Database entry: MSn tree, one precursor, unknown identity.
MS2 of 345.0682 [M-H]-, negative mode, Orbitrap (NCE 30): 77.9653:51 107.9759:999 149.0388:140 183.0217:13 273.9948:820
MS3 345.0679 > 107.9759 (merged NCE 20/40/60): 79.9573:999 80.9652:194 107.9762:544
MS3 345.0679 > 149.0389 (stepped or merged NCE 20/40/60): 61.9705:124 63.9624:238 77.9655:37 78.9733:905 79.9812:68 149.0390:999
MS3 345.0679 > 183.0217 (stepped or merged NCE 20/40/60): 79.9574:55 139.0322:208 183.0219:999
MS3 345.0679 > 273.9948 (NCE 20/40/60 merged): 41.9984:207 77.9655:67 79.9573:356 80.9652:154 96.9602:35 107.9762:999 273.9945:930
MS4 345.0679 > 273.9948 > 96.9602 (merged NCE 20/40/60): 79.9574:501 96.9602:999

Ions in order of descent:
C14H18ClN2O4S- -(C10H9ClO2)-> C4H9N2O2S-
C14H18ClN2O4S- -(C5H10N2O2S)-> C9H8ClO2-
C14H18ClN2O4S- -(C4H9N)-> C10H9ClNO4S-
Formula	C14H19ClN2O4S
Smiles	O=C(O)C(CNS(=O)(=O)N1CCCC1)Cc1ccc(Cl)cc1
